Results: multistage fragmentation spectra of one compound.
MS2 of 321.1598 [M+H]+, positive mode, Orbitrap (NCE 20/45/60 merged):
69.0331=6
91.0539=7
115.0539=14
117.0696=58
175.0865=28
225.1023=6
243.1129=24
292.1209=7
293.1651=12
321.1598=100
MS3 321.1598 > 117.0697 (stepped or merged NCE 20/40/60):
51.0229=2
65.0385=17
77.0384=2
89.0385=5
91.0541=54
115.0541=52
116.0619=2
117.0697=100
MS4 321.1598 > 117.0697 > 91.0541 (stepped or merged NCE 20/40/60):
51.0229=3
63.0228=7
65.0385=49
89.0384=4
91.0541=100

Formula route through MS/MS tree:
C20H21N2O2+ -(C11H12N2O2)-> C9H9+ -(C2H2)-> C7H7+
Q: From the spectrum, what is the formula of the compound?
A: C20H20N2O2
Q: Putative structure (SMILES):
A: O=C1CCCN1c1ccc(NC(=O)C2(c3ccccc3)CC2)cc1
